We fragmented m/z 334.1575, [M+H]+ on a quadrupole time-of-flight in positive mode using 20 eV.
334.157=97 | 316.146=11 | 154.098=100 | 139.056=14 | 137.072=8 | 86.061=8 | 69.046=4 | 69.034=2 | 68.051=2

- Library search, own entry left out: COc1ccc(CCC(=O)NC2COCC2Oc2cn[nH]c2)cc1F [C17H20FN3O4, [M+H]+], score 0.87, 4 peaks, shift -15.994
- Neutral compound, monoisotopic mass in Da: 333.1489
- Write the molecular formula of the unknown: C17H20FN3O3
- Functional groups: amide; alcohol; methoxy; benzene ring; pyrazole; aryl fluoride
- Propose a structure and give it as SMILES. COc1ccc(CCC(=O)NC2CC(O)C2n2cccn2)cc1F
